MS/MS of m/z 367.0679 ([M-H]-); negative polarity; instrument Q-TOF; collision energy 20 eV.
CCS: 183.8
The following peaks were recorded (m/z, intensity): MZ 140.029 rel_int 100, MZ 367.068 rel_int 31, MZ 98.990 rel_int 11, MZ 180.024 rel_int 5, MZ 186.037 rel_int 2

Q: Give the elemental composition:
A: C15H14F2N4O3S
Q: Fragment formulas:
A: 180.024 C7H6N3OS-; 140.029 C5H6N3S-
Q: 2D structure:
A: O=C(CSc1nncn1C1CC1)NC(=O)c1ccc(OC(F)F)cc1
